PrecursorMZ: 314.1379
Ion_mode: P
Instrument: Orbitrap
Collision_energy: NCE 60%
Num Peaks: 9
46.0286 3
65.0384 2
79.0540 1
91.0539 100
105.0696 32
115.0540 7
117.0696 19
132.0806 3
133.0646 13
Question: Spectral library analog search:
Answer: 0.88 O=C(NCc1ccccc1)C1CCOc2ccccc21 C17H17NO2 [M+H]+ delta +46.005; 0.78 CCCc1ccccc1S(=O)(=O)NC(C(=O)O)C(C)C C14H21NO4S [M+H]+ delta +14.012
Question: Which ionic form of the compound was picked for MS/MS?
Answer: [M+H]+
Question: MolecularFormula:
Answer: C18H19NO4
Question: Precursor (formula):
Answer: C18H20NO4+
Question: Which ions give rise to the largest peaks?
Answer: 133.0646 C9H9O+, 117.0696 C9H9+, 115.0540 C9H7+, 105.0696 C8H9+, 91.0539 C7H7+
Question: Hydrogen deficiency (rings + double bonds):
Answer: 10
Question: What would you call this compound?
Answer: CPA inhibitor
Question: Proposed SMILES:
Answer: c1cccc(CC(CN(O)C(=O)Cc2ccccc2)C(=O)O)c1
